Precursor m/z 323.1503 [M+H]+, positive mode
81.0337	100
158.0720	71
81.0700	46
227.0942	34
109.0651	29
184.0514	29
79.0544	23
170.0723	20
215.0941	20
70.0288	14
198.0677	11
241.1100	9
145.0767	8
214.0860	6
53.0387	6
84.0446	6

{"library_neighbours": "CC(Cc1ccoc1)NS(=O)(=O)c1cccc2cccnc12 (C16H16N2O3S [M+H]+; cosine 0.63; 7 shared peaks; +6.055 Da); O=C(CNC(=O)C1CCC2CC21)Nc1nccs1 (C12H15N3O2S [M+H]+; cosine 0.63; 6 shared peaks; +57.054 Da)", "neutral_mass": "322.1430", "formula": "C18H18N4O2", "fragments": "184.0514 C10H6N3O+, 158.0720 C9H8N3+, 145.0767 C9H9N2+, 109.0651 C7H9O+, 81.0700 C6H9+, 81.0337 C5H5O+, 79.0544 C6H7+, 70.0288 C3H4NO+", "groups": "benzene ring; furan; imidazole", "name": "4-(1H-benzimidazol-2-yl)-1-[1-(furan-2-yl)propan-2-yl]-5-imino-2,5-dihydro-1H-pyrrol-3-ol", "smiles": "CC(Cc1ccco1)N1CC(O)=C(c2nc3ccccc3[nH]2)C1=N", "instrument": "Orbitrap ID-X", "collision_energy": "NCE 60"}
